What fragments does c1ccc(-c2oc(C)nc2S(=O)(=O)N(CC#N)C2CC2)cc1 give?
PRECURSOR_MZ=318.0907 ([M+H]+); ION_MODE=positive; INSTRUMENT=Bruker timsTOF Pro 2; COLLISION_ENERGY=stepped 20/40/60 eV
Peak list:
TALL [over 30%]: [105.0343; 222.0228 [C10H8NO3S+]; 291.0807 [C14H15N2O3S+]]
MEDIUM [5 to 30%]: [77.0393 [C6H5+]; 89.0391; 116.0501 [C8H6N+]; 117.0342; 130.0663 [C9H8N+]; 158.0612 [C10H8NO+]; 240.0331]
SHORT [up to 5%]: [103.0548; 152.0175; 185.1084; 318.0911 [C15H16N3O3S+]]
